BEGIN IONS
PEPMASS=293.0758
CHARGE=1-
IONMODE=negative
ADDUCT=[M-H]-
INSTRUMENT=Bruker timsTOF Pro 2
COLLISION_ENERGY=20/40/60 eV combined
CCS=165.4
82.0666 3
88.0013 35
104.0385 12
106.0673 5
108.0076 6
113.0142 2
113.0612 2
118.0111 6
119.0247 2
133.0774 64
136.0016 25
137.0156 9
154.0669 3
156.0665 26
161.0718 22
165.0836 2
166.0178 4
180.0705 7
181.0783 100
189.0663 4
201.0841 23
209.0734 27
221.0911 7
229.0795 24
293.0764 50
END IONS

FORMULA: C11H13F3N2O4
SMILES: CCCCC(NC(=O)c1ncoc1C(F)(F)F)C(=O)O
